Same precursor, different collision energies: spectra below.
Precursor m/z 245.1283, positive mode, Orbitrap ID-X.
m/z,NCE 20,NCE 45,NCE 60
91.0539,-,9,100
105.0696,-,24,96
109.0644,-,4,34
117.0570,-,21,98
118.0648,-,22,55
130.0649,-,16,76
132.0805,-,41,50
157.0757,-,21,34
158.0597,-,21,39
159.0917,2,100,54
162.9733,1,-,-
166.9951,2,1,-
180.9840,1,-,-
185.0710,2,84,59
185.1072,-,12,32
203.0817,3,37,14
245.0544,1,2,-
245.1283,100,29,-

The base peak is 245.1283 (C14H17N2O2+) when the collision energy is low and 91.0539 (C7H7+) when it is high.
Q: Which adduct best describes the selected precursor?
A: [M+H]+
Q: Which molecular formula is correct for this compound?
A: C14H16N2O2
Q: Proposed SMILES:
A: C(C)(C)c1c(C(=O)O)cnn1-c1ccc(C)cc1
Q: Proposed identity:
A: 1-(4-methylphenyl)-5-(propan-2-yl)-1H-pyrazole-4-carboxylic acid
